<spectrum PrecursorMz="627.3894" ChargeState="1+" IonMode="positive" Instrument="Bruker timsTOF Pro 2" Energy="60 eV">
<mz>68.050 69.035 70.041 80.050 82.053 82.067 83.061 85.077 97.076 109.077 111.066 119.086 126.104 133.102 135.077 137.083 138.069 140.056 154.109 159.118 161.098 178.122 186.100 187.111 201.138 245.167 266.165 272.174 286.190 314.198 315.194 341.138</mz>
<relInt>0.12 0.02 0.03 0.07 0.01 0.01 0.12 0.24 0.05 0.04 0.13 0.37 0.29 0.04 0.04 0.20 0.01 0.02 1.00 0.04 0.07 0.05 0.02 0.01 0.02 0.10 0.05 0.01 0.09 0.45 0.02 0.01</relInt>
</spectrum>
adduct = [2M+H]+
formula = C17H23N5O
rdbe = 9
smiles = Cc1ccc(CCC(=O)NC2CNCC2n2ccnn2)c(C)c1
